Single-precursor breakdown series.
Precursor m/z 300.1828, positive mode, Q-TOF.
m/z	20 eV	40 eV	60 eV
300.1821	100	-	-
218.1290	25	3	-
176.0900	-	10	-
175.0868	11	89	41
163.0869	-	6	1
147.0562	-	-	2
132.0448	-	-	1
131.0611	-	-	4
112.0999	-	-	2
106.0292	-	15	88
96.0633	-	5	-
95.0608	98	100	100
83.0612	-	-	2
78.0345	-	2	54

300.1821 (C16H22N5O+) is most intense at low collision energy but is overtaken by 95.0608 (C5H7N2+) at high collision energy.
adduct	[M+H]+
formula	C16H21N5O
smiles	c1cc(C(=O)N2CCCN(Cc3nccn3C)CC2)ccn1
